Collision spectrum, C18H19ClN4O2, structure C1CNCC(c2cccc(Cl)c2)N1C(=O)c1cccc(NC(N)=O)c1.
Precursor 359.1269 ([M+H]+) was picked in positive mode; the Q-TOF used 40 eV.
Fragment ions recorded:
90.0339 3
92.0495 4
118.0293 8
120.0447 2
135.0558 11
146.0244 100
163.0510 62
189.0667 49
206.0930 10
325.0753 4
Ion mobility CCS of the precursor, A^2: 187.2
